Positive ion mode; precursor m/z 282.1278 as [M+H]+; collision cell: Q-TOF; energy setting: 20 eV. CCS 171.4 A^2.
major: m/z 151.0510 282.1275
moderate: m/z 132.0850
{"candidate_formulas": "C13H16F5N (+0.8 ppm), C10H20FN3O3S (-1.5 ppm), C13H19N3O2S (+2.6 ppm), C8H20ClN7S (+5.6 ppm), C10H17F2N3O4 (+6.4 ppm); 20 CHNOPSFCl formulas within 10 ppm", "formula": "C13H19N3O2S", "precursor_ion": "C13H20N3O2S+", "fragments": "151.0510 C7H7N2O2+, 132.0850 C6H14NS+", "smiles": "n1(C)cc(NC(=O)N2CCSC(C)(C)C2)ccc1=O"}
